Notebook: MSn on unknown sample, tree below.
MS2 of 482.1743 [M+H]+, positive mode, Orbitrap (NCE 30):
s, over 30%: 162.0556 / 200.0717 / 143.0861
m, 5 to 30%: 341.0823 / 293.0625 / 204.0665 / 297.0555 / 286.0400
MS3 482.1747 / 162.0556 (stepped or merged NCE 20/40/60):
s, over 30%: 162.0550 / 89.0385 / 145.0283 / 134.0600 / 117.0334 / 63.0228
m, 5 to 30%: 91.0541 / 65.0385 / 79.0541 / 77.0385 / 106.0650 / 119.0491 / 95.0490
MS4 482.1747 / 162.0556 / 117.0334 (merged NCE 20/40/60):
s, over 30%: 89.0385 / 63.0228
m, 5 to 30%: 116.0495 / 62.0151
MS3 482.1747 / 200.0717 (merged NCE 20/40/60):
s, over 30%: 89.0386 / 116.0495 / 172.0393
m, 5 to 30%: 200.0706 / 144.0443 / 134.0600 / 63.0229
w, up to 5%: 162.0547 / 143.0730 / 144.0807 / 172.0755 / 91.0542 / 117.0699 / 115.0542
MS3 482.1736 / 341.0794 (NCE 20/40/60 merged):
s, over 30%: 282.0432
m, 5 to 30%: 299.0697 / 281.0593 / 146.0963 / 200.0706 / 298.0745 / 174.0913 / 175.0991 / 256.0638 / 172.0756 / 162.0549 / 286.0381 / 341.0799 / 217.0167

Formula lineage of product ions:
C25H28N3O5S+, minus C13H18N2O3S gives C12H10NO2+
Question: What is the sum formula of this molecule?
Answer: C25H27N3O5S
Question: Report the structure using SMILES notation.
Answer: CCc1noc(NC(C)=O)c1-c1ccc(OC)c(S(=O)(=O)N2CC=C(c3ccccc3)CC2)c1
Question: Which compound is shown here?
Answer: N-(3-ETHYL-4-{4-METHOXY-3-[(4-PHENYL-1,2,3,6-TETRAHYDROPYRIDIN-1-YL)SULFONYL]PHENYL}-1,2-OXAZOL-5-YL)ACETAMIDE
